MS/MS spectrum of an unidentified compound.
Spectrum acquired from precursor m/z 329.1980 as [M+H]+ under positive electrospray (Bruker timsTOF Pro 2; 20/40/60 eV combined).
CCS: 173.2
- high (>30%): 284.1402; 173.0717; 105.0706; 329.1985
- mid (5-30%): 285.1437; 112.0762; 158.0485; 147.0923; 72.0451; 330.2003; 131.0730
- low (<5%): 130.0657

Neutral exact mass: 328.1899. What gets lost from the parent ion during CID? C2H7N (dimethylamine or ethylamine) to 284.1402. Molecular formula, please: C18H24N4O2. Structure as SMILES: Cc1ccccc1Cc1noc(C2CCN(C(=O)N(C)C)CC2)n1.
